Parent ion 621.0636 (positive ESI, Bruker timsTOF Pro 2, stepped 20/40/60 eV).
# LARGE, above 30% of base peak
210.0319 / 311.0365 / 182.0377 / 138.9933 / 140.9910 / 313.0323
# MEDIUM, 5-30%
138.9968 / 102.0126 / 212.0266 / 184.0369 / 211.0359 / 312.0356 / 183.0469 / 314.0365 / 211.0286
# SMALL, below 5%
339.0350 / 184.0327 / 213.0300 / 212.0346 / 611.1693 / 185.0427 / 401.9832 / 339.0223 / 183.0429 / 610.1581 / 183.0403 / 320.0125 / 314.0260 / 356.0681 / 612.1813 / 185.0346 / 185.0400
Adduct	[2M+H]+
Formula	C12H11ClN4O2S
Precursor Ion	C24H23Cl2N8O4S2+
Smiles	CC(NC(=O)c1ccccc1Cl)C(=O)Nc1nncs1
Name	2-[(2-chlorophenyl)formamido]-N-(1,3,4-thiadiazol-2-yl)propanamide
